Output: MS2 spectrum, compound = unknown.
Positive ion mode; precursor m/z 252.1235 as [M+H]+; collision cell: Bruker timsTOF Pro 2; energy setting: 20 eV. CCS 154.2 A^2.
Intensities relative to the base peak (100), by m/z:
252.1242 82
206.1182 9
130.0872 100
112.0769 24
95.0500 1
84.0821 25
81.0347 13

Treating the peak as [M+H]+ leaves a neutral of 252.1235 - 1.0073 = 251.1162 Da.
My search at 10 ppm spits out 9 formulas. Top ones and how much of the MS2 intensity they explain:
C13H17NO4 +1.9 ppm, 100%
C10H18FNO5 -2.7 ppm, 99%
C8H18ClN5O2 +5.3 ppm, 91%
C7H18N5O3P +6.0 ppm, 100%
C11H14FN5O -8.0 ppm, 100%
Tied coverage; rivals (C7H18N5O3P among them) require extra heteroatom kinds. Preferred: C13H17NO4, +1.9 ppm, RDBE 6.
Peak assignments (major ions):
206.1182 C12H16NO2+, loss of formic acid (or H2O + CO) (CH2O2)
130.0872 C6H12NO2+, loss of C7H6O2
112.0769 C6H10NO+, loss of C7H8O3
84.0821 C5H10N+, loss of C8H8O4
81.0347 C5H5O+, loss of C8H13NO3
Explained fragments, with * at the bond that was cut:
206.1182 *C1(C)CCN(C(=O)CCc2ccco2)C1
130.0872 *N1CCC(C)(C(=O)O)C1
84.0821 *N1CCC(*)(C)C1
81.0347 *Cc1ccco1
The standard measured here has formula C13H17NO4 and structure CC1(C(=O)O)CCN(C(=O)CCc2ccco2)C1.
